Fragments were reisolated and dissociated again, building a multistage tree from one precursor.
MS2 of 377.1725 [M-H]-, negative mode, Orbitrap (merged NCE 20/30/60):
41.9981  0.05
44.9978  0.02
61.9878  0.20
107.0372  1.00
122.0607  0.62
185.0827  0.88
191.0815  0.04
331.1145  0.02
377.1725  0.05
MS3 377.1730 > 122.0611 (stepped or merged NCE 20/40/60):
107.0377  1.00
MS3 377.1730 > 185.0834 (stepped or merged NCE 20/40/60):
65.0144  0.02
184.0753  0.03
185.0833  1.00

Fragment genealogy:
C20H21N6O2- -(C13H13N5O)-> C7H8NO-
C20H21N6O2- -(C10H12N2O2)-> C10H9N4-
{"formula": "C20H22N6O2", "smiles": "N(CCn1nc(-c2cnccn2)cc1C1CC1)C(=O)Nc1ccccc1OC"}
